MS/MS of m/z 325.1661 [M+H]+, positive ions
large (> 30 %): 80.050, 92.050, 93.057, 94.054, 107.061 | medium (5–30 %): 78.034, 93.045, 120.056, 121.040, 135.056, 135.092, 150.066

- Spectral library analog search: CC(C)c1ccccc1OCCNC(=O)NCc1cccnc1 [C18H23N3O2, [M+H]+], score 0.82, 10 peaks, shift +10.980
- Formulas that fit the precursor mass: C10H22ClFN8O (-0.3 ppm), C18H20N4O2 (+0.6 ppm), C12H26Cl2N6 (-2.4 ppm), C18H25FO2S (+8.9 ppm); 33 CHNOPSFCl formulas within 10 ppm
- What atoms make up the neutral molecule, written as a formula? C18H20N4O2
- Main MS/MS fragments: 135.056 C7H7N2O+; 121.040 C6H5N2O+; 107.061 C6H7N2+; 94.054 C5H6N2+; 93.057 C6H7N+; 93.045 C5H5N2+; 92.050 C6H6N+; 80.050 C5H6N+
- Suggested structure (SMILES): CCN(Cc1ccncc1)C(=O)c1ccnc(NC(=O)C2CC2)c1
- Instrument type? Bruker timsTOF Pro 2
- Collision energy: 60 eV
- Collision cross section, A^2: 183.6
